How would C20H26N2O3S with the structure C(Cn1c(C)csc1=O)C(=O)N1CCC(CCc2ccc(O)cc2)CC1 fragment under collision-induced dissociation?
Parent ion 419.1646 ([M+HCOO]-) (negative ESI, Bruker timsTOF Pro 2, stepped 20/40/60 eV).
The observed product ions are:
114.0024|1.00 <C4H4NOS->
373.1600|0.92 <C20H25N2O3S->
114.0065|0.17
